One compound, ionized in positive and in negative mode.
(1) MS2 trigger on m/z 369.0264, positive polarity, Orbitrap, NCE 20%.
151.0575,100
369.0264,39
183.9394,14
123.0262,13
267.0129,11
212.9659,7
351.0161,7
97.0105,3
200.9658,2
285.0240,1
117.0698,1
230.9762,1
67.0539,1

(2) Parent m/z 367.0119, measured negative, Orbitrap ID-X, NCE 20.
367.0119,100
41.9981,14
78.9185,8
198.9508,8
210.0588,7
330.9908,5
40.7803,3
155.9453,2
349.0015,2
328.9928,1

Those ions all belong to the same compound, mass 368.0191 from 369.0264 as [M+H]+; 368.0192 from 367.0119 as [M-H]-.
Provide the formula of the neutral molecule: C15H17BrN2O2S. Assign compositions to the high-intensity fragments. from the [M-H]- precursor, 330.9908 C15H12BrN2S-; 210.0588 C10H12NO2S-; 198.9508 C6H4BrN2O-; 78.9185 Br-; 41.9981 CNO-. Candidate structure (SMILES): O=C(NCCC(CCO)c1cccs1)c1cncc(Br)c1.
